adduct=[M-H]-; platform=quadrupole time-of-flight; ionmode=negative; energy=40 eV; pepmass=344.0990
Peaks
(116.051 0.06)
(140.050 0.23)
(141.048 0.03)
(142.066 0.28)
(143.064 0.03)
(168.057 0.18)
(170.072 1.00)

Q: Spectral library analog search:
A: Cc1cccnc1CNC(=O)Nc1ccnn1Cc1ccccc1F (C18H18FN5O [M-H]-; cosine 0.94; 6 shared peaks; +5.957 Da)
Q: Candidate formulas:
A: C16H16FN5OS (+0.9 ppm), C11H19N7O2S2 (+6.1 ppm), C18H19NO4S (+8.1 ppm); 73 CHNOPSFCl formulas within 10 ppm
Q: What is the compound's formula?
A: C16H16FN5OS
Q: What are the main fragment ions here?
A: 170.072 C10H8N3-, 168.057 C10H6N3-, 142.066 C10H8N-, 140.050 C10H6N-
Q: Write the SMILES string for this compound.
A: CC(NC(=O)Nc1ccnn1Cc1ccccc1F)c1nccs1
